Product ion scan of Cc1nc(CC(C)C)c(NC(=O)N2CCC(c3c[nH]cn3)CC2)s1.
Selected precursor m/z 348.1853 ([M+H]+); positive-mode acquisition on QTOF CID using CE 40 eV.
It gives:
above 30% of base peak | 197.075
5-30% | 150.103 152.119 154.020
below 5% | 125.018 126.025 135.093
CCS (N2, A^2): 190.3
